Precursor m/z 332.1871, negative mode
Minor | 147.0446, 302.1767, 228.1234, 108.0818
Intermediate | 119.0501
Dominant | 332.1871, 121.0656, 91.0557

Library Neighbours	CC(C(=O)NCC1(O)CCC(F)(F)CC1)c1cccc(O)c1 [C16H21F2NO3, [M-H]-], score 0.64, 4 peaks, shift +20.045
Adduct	[M-H]-
Neutral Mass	333.1940
Candidate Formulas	C19H27NO4 (+1.1 ppm), C17H29F2NOS (+1.8 ppm), C17H24FN5O (-6.3 ppm), C10H26F3N7S (+6.4 ppm), C16H31NO4S (-9.0 ppm); 21 CHNOPSFCl formulas within 10 ppm
Formula	C19H27NO4
Fragments	121.0656 C8H9O-, 119.0501 C8H7O-, 91.0557 C7H7-
Groups	amide; alcohol; benzene ring
Smiles	CCOC1CC(NC(=O)Cc2ccccc2CO)C12CCOCC2
Name	N-[(1R,3R)-3-ethoxy-7-oxaspiro[3.5]nonan-1-yl]-2-[2-(hydroxymethyl)phenyl]acetamide
Instrument	Bruker timsTOF Pro 2
Collision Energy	stepped 20/40/60 eV
Ccs	180.5
